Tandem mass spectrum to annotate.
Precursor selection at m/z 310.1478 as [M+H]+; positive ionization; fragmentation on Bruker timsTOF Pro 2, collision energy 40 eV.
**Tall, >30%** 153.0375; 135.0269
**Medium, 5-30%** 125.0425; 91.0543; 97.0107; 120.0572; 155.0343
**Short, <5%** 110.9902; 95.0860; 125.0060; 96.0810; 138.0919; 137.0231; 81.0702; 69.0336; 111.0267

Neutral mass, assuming [M+H]+: 310.1478 - 1.0073 = 309.1405 Da.
Of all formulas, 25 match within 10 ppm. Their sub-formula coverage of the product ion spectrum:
C16H23NO3S +2.1 ppm, 96%
C10H24N5O2PS +5.5 ppm, 76%
C14H20FN5S -5.9 ppm, 41%
C9H20FN7O2S +7.1 ppm, 75%
C11H21F2N5OS -9.6 ppm, 78%
Selected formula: C16H23NO3S (error +2.1 ppm, RDBE 6).
Peak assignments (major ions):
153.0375 C8H9OS+, loss of C8H15NO2
135.0269 C8H7S+, loss of C8H17NO3
125.0425 C7H9S+, loss of C9H15NO3
120.0572 C8H8O+, loss of C8H16NO2S
110.9902 C5H3OS+, loss of C11H21NO2
95.0860 C7H11+, loss of C9H13NO3S
91.0543 C7H7+, loss of C9H17NO3S
Annotation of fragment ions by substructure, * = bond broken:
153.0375 *C(=O)c1sccc1C(C)C
125.0425 *c1sccc1C(C)C
110.9902 *C(=O)c1sccc1*
The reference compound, CC(C)c1ccsc1C(=O)N1CCCC(CCC(=O)O)C1, has the formula C16H23NO3S.
